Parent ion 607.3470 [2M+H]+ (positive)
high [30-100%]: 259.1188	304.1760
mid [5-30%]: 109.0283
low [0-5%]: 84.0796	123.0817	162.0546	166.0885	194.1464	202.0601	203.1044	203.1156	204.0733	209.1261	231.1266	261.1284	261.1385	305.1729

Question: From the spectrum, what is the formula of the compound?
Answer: C15H21N5O2
Question: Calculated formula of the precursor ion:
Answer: C30H43N10O4+
Question: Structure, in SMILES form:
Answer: CN(C)CC1Cn2c(C)nnc2CN1C(=O)c1cocc1C
Question: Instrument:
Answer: Bruker timsTOF Pro 2
Question: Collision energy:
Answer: 60 eV
Question: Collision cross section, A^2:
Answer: 250.9
